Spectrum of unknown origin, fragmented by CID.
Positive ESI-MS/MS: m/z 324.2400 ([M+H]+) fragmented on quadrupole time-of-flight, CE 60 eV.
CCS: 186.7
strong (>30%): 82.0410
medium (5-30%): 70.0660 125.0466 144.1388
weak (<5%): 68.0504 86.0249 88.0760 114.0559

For [M+H]+ the neutral molecule weighs 324.2400 - 1.0073 = 323.2327.
9 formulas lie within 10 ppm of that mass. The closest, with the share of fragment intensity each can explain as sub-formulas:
C13H30FN5O3 -1.7 ppm, 96%
C16H29N5O2 +1.9 ppm, 100%
C14H34N3O3P -3.3 ppm, 96%
Result: C16H29N5O2 explains the most MS/MS signal at +1.9 ppm, RDBE 5.
MS2 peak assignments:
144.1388 C8H18NO+, loss of C8H12N4O
125.0466 C4H5N4O+, loss of C12H25NO
82.0410 C3H4N3+, loss of C13H26N2O2
70.0660 C4H8N+, loss of C12H22N4O2; pyrrolinium (proline/pyrrolidine immonium)
Q: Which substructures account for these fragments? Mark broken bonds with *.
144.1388 *N1CCC(OCC(C)C)C1
125.0466 *C(=O)NCc1ncnn1*
82.0410 *Cc1ncnn1*
70.0660 *C1CCN(*)C1
The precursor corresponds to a C16H29N5O2 species with structure CC(C)COC1CCN(C(=O)NCc2ncnn2C(C)(C)C)C1.
